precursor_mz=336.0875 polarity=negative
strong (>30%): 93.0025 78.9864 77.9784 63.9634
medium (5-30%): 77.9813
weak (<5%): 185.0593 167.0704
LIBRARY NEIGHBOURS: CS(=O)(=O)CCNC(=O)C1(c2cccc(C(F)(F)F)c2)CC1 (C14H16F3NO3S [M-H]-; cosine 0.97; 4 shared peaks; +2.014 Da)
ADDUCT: [M-H]-
FORMULA: C14H18F3NO3S
NAME: N-(2-methanesulfonylethyl)-2-methyl-2-[3-(trifluoromethyl)phenyl]propanamide
SMILES: CC(C)(C(=O)NCCS(C)(=O)=O)c1cccc(C(F)(F)F)c1
INSTRUMENT: Bruker timsTOF Pro 2
COLLISION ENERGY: 60 eV
CCS: 173.7
